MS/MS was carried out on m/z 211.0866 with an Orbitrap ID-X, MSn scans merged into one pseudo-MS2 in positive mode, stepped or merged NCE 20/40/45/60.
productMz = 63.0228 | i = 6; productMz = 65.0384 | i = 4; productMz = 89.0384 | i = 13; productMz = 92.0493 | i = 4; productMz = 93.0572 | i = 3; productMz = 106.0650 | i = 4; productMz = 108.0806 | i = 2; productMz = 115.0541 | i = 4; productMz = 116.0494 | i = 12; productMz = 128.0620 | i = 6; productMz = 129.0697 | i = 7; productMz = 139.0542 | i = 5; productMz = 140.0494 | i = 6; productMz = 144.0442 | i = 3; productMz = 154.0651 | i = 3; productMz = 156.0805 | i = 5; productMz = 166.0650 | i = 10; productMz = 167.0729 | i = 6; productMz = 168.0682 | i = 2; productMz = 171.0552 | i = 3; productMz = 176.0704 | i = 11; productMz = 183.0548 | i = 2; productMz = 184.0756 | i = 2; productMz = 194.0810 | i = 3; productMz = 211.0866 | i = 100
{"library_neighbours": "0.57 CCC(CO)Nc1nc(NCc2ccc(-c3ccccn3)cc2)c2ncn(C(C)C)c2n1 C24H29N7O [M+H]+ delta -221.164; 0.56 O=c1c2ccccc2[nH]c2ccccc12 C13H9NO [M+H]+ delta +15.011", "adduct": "[M+H-H2O]+", "formula": "C13H12N2O2", "groups": "carboxylic acid; benzene ring; pyrazole", "smiles": "O=C(O)c1ccccc1-n1ccc(C2CC2)n1", "name": "2-(3-cyclopropyl-1H-pyrazol-1-yl)benzoic acid"}
